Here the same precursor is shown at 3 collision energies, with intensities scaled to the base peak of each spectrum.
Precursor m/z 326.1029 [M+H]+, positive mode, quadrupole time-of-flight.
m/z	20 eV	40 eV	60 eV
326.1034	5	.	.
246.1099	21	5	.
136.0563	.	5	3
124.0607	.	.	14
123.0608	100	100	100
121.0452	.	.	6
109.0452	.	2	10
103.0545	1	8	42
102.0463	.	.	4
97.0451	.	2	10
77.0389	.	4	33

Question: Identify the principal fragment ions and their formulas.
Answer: 246.1099 C15H14F2N+, 123.0608 C8H8F+, 103.0545 C8H7+, 97.0451 C6H6F+, 77.0389 C6H5+
Question: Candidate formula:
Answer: C16H17F2NO2S
Question: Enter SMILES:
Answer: Cc1ccc(F)cc1CNc1ccc(F)cc1CS(C)(=O)=O
